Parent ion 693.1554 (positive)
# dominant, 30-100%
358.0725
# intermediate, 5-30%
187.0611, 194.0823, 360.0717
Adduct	[2M+Na]+
Formula	C16H17NO5S
Fragments	358.0725 C16H17NNaO5S+, 194.0823 C10H12NO3+
Rdbe	9
Smiles	O=C(c1occc1CS(=O)(=O)c1ccccc1)N1CCOCC1
Name	4-{3-[(benzenesulfonyl)methyl]furan-2-carbonyl}morpholine
Instrument	Bruker timsTOF Pro 2
Collision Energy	60 eV
Ccs	254.1
